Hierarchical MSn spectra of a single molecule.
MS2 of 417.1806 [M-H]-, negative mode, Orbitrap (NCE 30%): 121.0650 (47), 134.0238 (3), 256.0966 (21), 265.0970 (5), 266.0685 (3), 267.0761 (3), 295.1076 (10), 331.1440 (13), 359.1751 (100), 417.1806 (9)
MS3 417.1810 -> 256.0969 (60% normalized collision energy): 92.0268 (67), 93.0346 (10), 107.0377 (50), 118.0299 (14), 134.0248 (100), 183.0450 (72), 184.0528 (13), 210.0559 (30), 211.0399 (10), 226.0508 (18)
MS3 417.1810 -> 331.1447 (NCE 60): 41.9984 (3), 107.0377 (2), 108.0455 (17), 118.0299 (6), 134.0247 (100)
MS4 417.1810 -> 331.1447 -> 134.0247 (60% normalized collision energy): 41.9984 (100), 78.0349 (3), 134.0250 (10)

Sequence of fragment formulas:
C25H25N2O4- -(C4H6O2)-> C21H19N2O2- -(C14H15N)-> C7H4NO2-
What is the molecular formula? C25H26N2O4. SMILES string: CCOc1ccccc1NC(=O)c1cccc(NC(=O)COc2c(C)cccc2C)c1. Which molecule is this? 3-{[(2,6-dimethylphenoxy)acetyl]amino}-N-(2-ethoxyphenyl)benzamide.
